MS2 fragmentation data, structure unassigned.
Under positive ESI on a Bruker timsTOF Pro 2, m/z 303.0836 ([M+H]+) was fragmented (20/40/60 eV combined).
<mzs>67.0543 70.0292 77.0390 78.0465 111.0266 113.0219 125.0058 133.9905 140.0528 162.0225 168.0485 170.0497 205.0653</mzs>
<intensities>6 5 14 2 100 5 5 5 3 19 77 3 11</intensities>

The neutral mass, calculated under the [M+H]+ assumption, is 303.0836 - 1.0073 = 302.0763 Da.
formula_candidates=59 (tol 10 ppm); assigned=C12H18N2O3S2; error=+1.5 ppm; rdbe=5
Identify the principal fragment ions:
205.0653 C7H13N2O3S+, loss of C5H6S
168.0485 C8H10NOS+, loss of C4H9NO2S
162.0225 C5H8NO3S+, loss of C7H11NS
133.9905 C3H4NO3S+, loss of C9H15NS
111.0266 C6H7S+, loss of C6H12N2O3S
70.0292 C3H4NO+, loss of C9H15NO2S2
Bond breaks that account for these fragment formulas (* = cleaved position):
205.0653 *CN(C)C(=O)N1CCS(=O)(=O)CC1
168.0485 *C(=O)N(C)CCc1cccs1
162.0225 *C(=O)N1CCS(=O)(=O)CC1
111.0266 *CCc1cccs1
With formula C12H18N2O3S2, the structure that explains the spectrum is CN(CCc1cccs1)C(=O)N1CCS(=O)(=O)CC1.
